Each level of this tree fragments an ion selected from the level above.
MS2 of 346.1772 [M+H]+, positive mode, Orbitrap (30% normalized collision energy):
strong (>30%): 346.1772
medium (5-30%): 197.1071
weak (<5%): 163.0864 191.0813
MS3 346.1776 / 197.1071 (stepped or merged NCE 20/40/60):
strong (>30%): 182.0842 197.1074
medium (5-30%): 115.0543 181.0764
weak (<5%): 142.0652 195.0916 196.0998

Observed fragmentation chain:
C19H20N7+, minus C6H7N5 gives C13H13N2+
Q: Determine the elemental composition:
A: C19H19N7
Q: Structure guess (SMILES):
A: c1(N(C)C2CN(c3ccc4nncn4n3)C2)cc(C)nc2ccccc12
Q: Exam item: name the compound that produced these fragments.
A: N,2-dimethyl-N-(1-{[1,2,4]triazolo[4,3-b]pyridazin-6-yl}azetidin-3-yl)quinolin-4-amine
